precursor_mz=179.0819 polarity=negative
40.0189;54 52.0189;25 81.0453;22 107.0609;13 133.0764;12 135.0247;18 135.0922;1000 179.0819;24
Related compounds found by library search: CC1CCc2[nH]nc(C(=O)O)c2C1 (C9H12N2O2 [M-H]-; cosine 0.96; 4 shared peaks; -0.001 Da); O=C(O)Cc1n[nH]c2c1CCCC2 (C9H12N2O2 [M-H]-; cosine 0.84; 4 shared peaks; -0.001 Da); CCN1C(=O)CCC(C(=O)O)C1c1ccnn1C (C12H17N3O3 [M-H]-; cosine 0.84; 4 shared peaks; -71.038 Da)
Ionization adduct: [M-H]-
Best-fit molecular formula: C9H12N2O2
Peak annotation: 135.0922 C8H11N2-
Neutral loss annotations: CO2 (carbon dioxide) to 135.0922
Substructure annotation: carboxylic acid, pyrazole
Output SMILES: O=C(O)c1n[nH]c2c1CCCCC2
Instrument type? Orbitrap ID-X
Energy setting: NCE 30
